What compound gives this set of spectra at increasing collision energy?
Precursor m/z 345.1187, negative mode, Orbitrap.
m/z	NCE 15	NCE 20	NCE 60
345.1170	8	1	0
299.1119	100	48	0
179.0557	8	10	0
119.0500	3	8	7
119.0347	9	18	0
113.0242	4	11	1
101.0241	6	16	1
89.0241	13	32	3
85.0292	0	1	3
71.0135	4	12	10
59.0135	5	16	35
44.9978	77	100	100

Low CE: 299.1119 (C14H19O7-) most intense. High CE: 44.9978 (CHO2-) most intense.
Which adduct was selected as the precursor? [M+HCOO]-
Product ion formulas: 299.1119 C14H19O7-, 179.0557 C6H11O6-, 119.0347 C4H7O4-, 113.0242 C5H5O3-, 101.0241 C4H5O3-, 89.0241 C3H5O3-, 71.0135 C3H3O2-, 59.0135 C2H3O2-
Assigned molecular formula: C14H20O7
Class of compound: Organooxygen compounds / Carbohydrates and carbohydrate conjugates
Identify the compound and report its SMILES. OCC1OC(OCCc2ccc(O)cc2)C(O)C(O)C1O
Name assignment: Salidroside
